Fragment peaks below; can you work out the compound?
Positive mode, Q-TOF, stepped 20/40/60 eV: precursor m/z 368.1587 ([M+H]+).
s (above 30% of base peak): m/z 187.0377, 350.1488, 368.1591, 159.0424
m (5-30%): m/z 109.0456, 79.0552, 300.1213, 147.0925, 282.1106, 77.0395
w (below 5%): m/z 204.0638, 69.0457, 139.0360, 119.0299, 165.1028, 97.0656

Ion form [M+H]+; neutral M computed as 368.1587 - 1.0073 = 367.1514.
79 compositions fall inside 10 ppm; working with C18H20F3N3O2 (+1.8 ppm; RDBE 9).
Peak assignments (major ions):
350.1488 C18H19F3N3O+, loss of water (H2O)
300.1213 C15H17F3NO2+, loss of C3H4N2
282.1106 C15H15F3NO+, loss of C3H6N2O
204.0638 C9H9F3NO+, loss of C9H12N2O
187.0377 C9H6F3O+, loss of C9H15N3O
159.0424 C8H6F3+, loss of C10H15N3O2
69.0457 C3H5N2+, loss of C15H16F3NO2
Likely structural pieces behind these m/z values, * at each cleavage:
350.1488 *C1CC(Cn2cccn2)CC1NC(=O)c1ccc(C)c(C(F)(F)F)c1
300.1213 *CC1CC(O)C(NC(=O)c2ccc(C)c(C(F)(F)F)c2)C1
282.1106 *CC1CC(*)C(NC(=O)c2ccc(C)c(C(F)(F)F)c2)C1
204.0638 *NC(=O)c1ccc(C)c(C(F)(F)F)c1
Name: rac-N-[(1R,2R)-2-hydroxy-4-[(1H-pyrazol-1-yl)methyl]cyclopentyl]-4-methyl-3-(trifluoromethyl)benzamide; Formula: C18H20F3N3O2; SMILES: Cc1ccc(C(=O)NC2CC(Cn3cccn3)CC2O)cc1C(F)(F)F
The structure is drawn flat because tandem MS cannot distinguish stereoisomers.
